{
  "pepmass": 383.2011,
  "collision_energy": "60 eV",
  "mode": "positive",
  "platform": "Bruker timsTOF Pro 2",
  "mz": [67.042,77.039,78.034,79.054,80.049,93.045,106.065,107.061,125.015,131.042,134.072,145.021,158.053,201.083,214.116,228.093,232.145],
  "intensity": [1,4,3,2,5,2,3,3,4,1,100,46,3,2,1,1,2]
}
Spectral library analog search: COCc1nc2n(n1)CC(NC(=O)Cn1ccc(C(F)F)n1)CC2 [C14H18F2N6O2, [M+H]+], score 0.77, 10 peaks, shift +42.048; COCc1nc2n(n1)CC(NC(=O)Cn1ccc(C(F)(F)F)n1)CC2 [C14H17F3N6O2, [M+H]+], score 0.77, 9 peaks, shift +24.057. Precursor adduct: [M+H]+. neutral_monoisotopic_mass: 382.1929. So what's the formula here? C17H24F2N6O2. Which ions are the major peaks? 158.053 C6H6F2N3+, 145.021 C5H3F2N2O+, 134.072 C7H8N3+, 125.015 C5H2FN2O+, 107.061 C6H7N2+, 106.065 C7H8N+, 80.049 C5H6N+. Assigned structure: COCc1nc2n(n1)CC(NC(=O)c1cnn(CC(C)C)c1C(F)F)CC2.
